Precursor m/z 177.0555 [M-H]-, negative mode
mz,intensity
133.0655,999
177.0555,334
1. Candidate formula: C10H10O3
2. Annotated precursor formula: C10H9O3-
3. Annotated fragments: 133.0655 C9H9O-
4. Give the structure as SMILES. O=C(O)C1CCc2cccc(O)c21
5. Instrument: Orbitrap ID-X
6. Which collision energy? NCE 20%
